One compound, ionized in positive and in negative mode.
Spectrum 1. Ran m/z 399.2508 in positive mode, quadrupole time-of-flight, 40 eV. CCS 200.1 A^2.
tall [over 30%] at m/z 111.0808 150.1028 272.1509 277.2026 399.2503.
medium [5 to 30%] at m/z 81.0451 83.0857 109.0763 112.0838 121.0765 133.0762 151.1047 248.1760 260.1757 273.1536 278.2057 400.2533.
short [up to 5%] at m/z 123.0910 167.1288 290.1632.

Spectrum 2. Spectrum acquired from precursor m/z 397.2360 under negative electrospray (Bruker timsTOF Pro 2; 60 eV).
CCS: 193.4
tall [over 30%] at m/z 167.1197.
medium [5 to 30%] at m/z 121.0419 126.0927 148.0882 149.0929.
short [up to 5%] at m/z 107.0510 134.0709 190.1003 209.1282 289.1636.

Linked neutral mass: 398.2435 from 399.2508 as [M+H]+, 398.2433 from 397.2360 as [M-H]-
Formula	C21H30N6O2
Fragments	from the [M-H]- precursor, 167.1197 C9H15N2O-; 148.0882 C8H10N3-; 134.0709 C7H8N3-; 126.0927 C7H12NO-; 121.0419 C6H5N2O-
Smiles	CCCC1(C(=O)NC2CN(C(=O)CCc3cn[nH]c3)CC2c2cncn2C)CC1
